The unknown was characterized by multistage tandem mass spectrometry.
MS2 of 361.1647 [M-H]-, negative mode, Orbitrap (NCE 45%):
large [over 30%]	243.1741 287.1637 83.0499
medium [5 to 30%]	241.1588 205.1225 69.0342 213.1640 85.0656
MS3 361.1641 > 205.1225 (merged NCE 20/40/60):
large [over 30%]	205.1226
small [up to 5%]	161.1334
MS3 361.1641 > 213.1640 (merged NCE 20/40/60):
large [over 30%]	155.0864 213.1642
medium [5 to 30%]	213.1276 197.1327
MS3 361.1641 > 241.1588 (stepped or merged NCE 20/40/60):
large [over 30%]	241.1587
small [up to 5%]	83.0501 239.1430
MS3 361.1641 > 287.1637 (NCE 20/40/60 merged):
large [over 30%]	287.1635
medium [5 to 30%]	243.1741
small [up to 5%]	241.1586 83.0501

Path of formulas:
C20H25O6- -(C7H8O4)-> C13H17O2-
C20H25O6- -(C4H4O6)-> C16H21-
C20H25O6- -(C3H4O5)-> C17H21O-
C20H25O6- -(C2H2O3)-> C18H23O3-
formula	C20H26O6
smiles	CC1CCC23COC(=O)C2=CC(O)CC3C1(C)CCC1=CC(O)OC1=O
